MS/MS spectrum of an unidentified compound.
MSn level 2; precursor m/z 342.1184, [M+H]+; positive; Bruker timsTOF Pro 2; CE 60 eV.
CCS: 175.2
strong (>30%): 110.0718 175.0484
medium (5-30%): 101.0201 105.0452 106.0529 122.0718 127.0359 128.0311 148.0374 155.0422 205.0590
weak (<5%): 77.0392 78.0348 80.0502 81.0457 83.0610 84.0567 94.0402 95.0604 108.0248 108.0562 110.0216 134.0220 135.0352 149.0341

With [M+H]+ as the ion type, we get M = 342.1184 - 1.0073 = 341.1111.
65 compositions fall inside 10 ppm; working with C14H14F3N5O2 (+3.4 ppm; RDBE 9).
Fragment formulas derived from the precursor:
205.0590 C8H8F3N2O+, loss of C6H7N3O
175.0484 C7H6F3N2+, loss of C7H9N3O2
122.0718 C6H8N3+, loss of C8H7F3N2O2
110.0718 C5H8N3+, loss of C9H7F3N2O2
105.0452 C6H5N2+, loss of C8H10F3N3O2
The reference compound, FC(F)(F)c1nn(CC(=O)N2CCn3nccc32)c2c1COCC2, has the formula C14H14F3N5O2.
